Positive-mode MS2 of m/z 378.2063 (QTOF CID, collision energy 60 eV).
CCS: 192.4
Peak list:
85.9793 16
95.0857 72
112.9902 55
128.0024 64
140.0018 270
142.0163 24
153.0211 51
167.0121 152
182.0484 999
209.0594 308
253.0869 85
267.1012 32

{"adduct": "[M+H]+", "formula": "C19H28ClN5O", "groups": "amide, tertiary amine, aniline nitrogen, piperazine, pyrrolidine, pyrimidine, aryl chloride", "smiles": "CN1CCN(C(=O)c2nc(N3CCCC3)ncc2Cl)C2(CCCCC2)C1", "name": "1-[5-chloro-2-(pyrrolidin-1-yl)pyrimidine-4-carbonyl]-4-methyl-1,4-diazaspiro[5.5]undecane"}
